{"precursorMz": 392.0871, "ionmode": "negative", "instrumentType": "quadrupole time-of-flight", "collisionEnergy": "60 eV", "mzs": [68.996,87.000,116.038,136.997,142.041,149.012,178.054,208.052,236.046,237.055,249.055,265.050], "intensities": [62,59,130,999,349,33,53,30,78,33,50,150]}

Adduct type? [M-H]-
Precursor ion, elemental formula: C18H13F3N3O4-
Identify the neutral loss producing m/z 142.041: C10H9F3O4
Neutral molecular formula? C18H14F3N3O4
Compute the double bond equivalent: 12
Identity: N-(3,5-dimethoxyphenyl)-4-[5-(trifluoromethyl)-1,2,4-oxadiazol-3-yl]benzamide
Structure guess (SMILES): COc1cc(NC(=O)c2ccc(-c3noc(C(F)(F)F)n3)cc2)cc(OC)c1
